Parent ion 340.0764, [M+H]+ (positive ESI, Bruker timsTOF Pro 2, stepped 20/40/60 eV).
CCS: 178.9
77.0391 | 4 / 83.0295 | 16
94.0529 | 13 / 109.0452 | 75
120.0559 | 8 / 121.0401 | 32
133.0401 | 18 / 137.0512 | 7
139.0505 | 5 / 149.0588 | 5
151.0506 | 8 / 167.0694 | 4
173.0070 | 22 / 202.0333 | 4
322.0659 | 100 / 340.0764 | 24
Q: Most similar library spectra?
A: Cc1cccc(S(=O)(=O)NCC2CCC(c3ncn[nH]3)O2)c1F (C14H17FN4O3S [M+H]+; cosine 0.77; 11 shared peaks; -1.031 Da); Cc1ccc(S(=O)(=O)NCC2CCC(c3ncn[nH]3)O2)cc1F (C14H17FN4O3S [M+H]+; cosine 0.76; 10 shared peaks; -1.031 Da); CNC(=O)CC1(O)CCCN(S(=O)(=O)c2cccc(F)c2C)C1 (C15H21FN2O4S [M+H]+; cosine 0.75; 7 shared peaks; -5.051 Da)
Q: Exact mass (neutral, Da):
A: 339.0689
Q: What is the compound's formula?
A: C14H14FN3O4S
Q: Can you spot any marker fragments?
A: 109.0452 = fluorobenzyl; 77.0391 = phenyl
Q: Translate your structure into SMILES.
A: Cc1ccc(S(=O)(=O)N2CC(c3cc(C(=O)O)[nH]n3)C2)cc1F
